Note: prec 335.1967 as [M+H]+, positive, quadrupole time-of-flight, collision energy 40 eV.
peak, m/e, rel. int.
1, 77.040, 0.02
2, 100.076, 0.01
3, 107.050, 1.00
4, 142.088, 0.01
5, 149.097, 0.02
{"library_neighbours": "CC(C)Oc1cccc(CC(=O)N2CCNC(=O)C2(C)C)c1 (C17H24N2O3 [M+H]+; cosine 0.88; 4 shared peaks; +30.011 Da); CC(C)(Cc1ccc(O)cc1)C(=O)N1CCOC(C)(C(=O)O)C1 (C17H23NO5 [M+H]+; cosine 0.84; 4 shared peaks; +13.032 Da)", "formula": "C18H26N2O4", "fragments": "107.050 C7H7O+", "smiles": "CC(=O)N1CCCC(O)(C(=O)NCc2ccc(OC(C)C)cc2)C1"}
